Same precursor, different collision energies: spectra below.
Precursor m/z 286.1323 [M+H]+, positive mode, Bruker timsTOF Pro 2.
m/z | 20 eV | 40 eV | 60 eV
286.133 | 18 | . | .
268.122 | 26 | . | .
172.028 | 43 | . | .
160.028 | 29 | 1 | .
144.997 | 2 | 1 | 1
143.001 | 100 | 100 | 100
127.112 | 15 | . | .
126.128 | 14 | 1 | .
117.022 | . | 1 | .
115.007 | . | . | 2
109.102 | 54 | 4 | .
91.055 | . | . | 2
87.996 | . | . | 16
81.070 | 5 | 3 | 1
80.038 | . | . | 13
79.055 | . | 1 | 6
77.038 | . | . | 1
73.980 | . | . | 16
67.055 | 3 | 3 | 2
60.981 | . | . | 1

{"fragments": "268.122 C13H19ClN3O+; 172.028 C6H7ClN3O+; 160.028 C5H7ClN3O+; 143.001 C5H4ClN2O+; 127.112 C8H15O+; 126.128 C8H16N+; 109.102 C8H13+; 80.038 C4H4N2+", "formula": "C13H20ClN3O2", "smiles": "Cn1ncc(Cl)c1C(=O)NCC1CCOC(C)(C)C1"}
